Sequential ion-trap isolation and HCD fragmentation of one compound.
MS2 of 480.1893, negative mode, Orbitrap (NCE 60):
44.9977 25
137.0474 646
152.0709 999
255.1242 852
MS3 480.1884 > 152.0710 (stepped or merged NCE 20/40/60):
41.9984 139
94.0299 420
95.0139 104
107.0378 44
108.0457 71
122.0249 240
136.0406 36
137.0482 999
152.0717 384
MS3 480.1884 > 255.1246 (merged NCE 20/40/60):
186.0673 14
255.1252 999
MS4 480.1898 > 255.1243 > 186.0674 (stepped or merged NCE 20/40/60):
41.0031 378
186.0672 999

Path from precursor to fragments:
C24H26N5O6- -(C16H16N4O4)-> C8H10NO2-
C24H26N5O6- -(C10H11NO5)-> C14H15N4O-
1. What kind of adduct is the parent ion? [M+HCOO]-
2. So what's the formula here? C23H25N5O4
3. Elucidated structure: COc1cc(NC(=O)Nc2cccc(-c3ccc(N4CCOCC4)nn3)c2)cc(OC)c1
4. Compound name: 3-(3,5-DIMETHOXYPHENYL)-1-{3-[6-(MORPHOLIN-4-YL)PYRIDAZIN-3-YL]PHENYL}UREA
